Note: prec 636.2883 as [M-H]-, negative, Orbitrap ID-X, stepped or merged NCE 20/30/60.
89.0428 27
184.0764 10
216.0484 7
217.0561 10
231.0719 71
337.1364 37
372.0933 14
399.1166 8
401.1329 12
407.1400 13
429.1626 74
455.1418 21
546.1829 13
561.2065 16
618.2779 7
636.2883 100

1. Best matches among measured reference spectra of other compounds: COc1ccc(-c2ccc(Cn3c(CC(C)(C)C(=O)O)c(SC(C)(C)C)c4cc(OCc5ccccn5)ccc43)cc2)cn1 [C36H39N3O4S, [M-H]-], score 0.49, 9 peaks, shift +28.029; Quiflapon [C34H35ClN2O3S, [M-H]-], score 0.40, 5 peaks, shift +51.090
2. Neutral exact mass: 637.2974
3. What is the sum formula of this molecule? C38H43N3O4S
4. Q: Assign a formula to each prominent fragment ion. 429.1626 C26H25N2O2S-; 337.1364 C20H21N2OS-; 89.0428 C4H9S-
5. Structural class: Organoheterocyclic compounds > Pyridines and derivatives > Phenylpyridines
6. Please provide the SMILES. CCOc1ccc(-c2ccc(Cn3c(CC(C)(C)C(=O)O)c(SC(C)(C)C)c4cc(OCc5ccc(C)cn5)ccc43)cc2)cn1
7. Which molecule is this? Fiboflapon
